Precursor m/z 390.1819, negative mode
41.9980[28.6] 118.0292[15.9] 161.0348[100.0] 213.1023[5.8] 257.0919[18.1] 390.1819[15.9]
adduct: [M-H]-
formula: C23H25N3O3
fragments: 161.0348 C8H5N2O2-; 118.0292 C7H4NO-; 41.9980 CNO-
rdbe: 13
smiles: CCOC(=O)Cc1ccc(NC(=O)N2CCc3cn(C)c4cccc(c34)C2)cc1
name: ETHYL 2-(4-{[(1-METHYL-1,3,4,6-TETRAHYDRO-5H-AZEPINO[5,4,3-CD]INDOL-5-YL)CARBONYL]AMINO}PHENYL)ACETATE
instrument: Orbitrap ID-X
collision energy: NCE 60
